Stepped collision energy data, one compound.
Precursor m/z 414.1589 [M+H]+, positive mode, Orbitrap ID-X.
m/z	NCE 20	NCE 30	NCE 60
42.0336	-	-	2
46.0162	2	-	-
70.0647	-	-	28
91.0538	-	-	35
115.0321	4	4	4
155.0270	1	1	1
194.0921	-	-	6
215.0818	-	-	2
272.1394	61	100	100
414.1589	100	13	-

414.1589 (C20H24N5O3S+) is most intense at low collision energy but is overtaken by 272.1394 (C15H18N3O2+) at high collision energy.
1. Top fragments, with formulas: 272.1394 C15H18N3O2+, 91.0538 C7H7+, 70.0647 C4H8N+
2. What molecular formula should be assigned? C20H23N5O3S
3. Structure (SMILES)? Cc1csc(NC(=O)CN2CCC3(CC2)NC(=O)N(Cc2ccccc2)C3=O)n1
